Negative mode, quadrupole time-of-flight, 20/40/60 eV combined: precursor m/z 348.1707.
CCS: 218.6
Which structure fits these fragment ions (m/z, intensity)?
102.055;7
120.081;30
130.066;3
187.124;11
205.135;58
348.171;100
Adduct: [M-H]-
Formula: C21H23N3O2
Precursor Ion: C21H22N3O2-
Rdbe: 12
Smiles: CCN(CC(=O)Nc1c(C)cccc1C)C(=O)c1ccc2[nH]ccc2c1
Name: N-(2,6-dimethylphenyl)-2-[N-ethyl-1-(1H-indol-5-yl)formamido]acetamide
